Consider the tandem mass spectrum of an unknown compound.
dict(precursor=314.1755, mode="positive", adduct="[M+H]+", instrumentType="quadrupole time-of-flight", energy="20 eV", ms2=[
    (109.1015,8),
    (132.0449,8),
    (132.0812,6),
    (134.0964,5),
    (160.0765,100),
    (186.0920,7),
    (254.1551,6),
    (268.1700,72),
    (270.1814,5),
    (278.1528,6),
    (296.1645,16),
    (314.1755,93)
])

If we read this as [M+H]+, the neutral should be 314.1755 - 1.0073 = 313.1682 Da.
10 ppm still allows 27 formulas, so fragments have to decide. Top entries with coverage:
C10H25FN5O3P +1.0 ppm, 90%
C19H23NO3 +1.4 ppm, 96%
C13H24N5O2P +4.7 ppm, 95%
C12H20FN7O2 +6.3 ppm, 93%
Top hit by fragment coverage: C19H23NO3 [+1.4 ppm, RDBE 9]
Annotated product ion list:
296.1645 C19H22NO2+, loss of water (H2O)
268.1700 C18H22NO+, loss of formic acid (or H2O + CO) (CH2O2)
186.0920 C12H12NO+, loss of C7H12O2
160.0765 C10H10NO+, loss of C9H14O2
132.0812 C9H10N+, loss of C10H14O3
132.0449 C8H6NO+, loss of C11H18O2
109.1015 C8H13+, loss of C11H11NO3
Portions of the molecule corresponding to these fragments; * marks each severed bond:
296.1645 *C(=O)C1(C)CCC(*)(C(=O)N2CCCc3ccccc32)C1(C)C
268.1700 *C1(C)CCC(*)(C(=O)N2CCCc3ccccc32)C1(C)C
160.0765 *C(=O)N1CCCc2ccccc21
132.0812 *N1CCCc2ccccc21
Chemical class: Quinolines and derivatives
Structure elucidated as CC12CCC(C(=O)N3CCCc4ccccc43)(OC1=O)C2(C)C; its formula is C19H23NO3.
